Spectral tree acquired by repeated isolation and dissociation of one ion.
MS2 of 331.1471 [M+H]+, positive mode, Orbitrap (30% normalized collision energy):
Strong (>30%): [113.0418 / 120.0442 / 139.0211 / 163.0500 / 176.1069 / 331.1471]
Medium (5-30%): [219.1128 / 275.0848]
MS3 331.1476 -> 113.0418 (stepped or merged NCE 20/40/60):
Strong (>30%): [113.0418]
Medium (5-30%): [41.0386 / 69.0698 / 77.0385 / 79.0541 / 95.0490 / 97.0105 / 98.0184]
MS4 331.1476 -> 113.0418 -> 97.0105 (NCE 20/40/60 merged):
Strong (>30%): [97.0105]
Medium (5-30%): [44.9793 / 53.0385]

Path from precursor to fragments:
C18H23N2O2S+ -(C12H14N2O2)-> C6H9S+ -(CH4)-> C5H5S+
Neutral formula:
C18H22N2O2S
Give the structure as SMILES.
Cc1scc(C(=O)NN=Cc2ccc(OCC(C)C)cc2)c1C
